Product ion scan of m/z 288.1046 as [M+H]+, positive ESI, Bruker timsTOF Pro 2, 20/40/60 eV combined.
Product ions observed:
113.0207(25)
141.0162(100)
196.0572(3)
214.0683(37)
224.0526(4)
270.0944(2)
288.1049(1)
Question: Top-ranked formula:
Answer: C13H15F2NO4
Question: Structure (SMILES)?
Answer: CCOC(=O)C(C)(O)CNC(=O)c1ccc(F)cc1F
